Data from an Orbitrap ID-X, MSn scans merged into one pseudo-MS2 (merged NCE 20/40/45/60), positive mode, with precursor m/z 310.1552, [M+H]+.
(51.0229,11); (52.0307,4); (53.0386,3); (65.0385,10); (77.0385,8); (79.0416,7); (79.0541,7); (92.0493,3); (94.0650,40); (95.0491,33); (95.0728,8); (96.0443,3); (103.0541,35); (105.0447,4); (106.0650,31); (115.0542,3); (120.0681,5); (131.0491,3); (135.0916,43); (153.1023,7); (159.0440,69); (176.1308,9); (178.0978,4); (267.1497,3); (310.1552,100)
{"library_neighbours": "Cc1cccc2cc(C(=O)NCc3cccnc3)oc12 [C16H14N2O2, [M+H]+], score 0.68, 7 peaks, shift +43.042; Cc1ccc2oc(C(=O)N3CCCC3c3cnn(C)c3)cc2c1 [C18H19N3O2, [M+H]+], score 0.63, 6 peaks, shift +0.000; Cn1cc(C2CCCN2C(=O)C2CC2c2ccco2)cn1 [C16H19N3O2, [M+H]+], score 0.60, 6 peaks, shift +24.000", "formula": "C18H19N3O2", "precursor_ion": "C18H20N3O2+", "fragments": "159.0440 C10H7O2+; 135.0916 C8H11N2+; 120.0681 C7H8N2+; 106.0650 C7H8N+; 103.0541 C8H7+; 94.0650 C6H8N+; 79.0416 C5H5N+; 77.0385 C6H5+", "groups": "amide, benzene ring, pyridine, furan", "smiles": "Cc1c(C(=O)NCc2cccc(N(C)C)n2)oc2ccccc12"}
